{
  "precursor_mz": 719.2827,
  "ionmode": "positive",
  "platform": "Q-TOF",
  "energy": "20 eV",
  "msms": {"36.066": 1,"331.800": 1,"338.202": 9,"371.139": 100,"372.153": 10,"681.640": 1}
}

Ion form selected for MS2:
[2M+Na]+
Neutral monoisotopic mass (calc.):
348.1485
Molecular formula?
C18H21FN2O4
Formula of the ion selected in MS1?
C36H42F2N4NaO8+
